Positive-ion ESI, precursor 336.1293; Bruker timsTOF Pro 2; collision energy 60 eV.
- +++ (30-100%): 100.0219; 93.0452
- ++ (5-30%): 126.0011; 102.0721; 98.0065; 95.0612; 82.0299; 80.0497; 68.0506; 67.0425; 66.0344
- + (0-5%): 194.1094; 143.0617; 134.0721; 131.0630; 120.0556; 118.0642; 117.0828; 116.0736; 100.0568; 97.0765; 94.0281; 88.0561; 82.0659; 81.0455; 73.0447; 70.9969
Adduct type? [M+H]+. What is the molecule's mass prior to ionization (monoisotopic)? 335.1216. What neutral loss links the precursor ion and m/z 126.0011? C10H15FN4. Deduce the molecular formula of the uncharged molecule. C15H18FN5OS. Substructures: tertiary amine, urea, pyrrolidine, thiophene, pyrimidine. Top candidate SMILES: O=C(NCC1CC(F)CN1Cc1cncnc1)Nc1ccsc1.
